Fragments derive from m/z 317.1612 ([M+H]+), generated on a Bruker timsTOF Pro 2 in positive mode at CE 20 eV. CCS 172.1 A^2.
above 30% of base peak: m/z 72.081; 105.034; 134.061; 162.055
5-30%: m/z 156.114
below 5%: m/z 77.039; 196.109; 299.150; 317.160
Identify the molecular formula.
C16H20N4O3
Structural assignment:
Cc1noc(C(NC(=O)CNC(=O)c2ccccc2)C(C)C)n1
Give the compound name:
N-[2-methyl-1-(3-methyl-1,2,4-oxadiazol-5-yl)propyl]-2-(phenylformamido)acetamide
